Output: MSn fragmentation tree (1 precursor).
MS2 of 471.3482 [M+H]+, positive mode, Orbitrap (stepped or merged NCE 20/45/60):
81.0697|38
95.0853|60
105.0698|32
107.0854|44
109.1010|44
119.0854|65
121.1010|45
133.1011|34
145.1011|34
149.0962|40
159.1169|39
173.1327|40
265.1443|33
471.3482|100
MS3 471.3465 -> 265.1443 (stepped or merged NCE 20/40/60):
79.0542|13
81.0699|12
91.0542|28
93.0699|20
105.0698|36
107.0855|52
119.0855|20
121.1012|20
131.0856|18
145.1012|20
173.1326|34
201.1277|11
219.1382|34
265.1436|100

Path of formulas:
C30H47O4+ -(C15H26)-> C15H21O4+
FORMULA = C30H46O4
NP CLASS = Terpenoids > Triterpenoids > Ursane and Taraxastane triterpenoids
NAME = 11-Keto-beta-boswellic acid
SMILES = CC1CCC2(C)CCC3(C)C(=CC(=O)C4C5(C)CCC(O)C(C)(C(=O)O)C5CCC43C)C2C1C
